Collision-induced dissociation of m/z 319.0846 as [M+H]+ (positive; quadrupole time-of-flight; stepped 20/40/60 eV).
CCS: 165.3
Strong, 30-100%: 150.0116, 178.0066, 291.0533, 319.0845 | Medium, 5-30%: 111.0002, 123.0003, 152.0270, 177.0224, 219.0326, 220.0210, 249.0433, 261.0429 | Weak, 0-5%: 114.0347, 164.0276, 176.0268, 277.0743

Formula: C16H15ClN2O3
Smiles: Cc1onc(-c2ccccc2Cl)c1C(=O)N1CCC12COC2
Name: 1-[3-(2-chlorophenyl)-5-methyl-1,2-oxazole-4-carbonyl]-6-oxa-1-azaspiro[3.3]heptane
